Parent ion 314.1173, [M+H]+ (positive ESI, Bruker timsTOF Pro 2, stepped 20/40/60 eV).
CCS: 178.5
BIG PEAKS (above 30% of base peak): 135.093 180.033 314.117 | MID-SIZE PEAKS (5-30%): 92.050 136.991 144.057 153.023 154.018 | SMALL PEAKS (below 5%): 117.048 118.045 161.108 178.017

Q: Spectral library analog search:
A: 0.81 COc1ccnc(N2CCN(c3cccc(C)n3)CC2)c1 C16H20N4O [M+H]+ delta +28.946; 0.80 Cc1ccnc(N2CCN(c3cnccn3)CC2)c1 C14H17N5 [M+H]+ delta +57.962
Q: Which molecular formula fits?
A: C16H16ClN5
Q: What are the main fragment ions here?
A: 180.033 C8H7ClN3+; 161.108 C10H13N2+; 154.018 C6H5ClN3+; 153.023 C7H6ClN2+; 136.991 C6H2ClN2+; 92.050 C6H6N+
Q: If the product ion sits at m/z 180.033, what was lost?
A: C8H10N2
Q: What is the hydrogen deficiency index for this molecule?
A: 11
Q: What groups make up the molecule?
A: nitrile; pyridine; piperazine; aryl chloride
Q: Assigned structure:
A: Cc1ccnc(N2CCN(c3ncc(C#N)cc3Cl)CC2)c1
Q: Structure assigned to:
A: 5-chloro-6-[4-(4-methylpyridin-2-yl)piperazin-1-yl]pyridine-3-carbonitrile
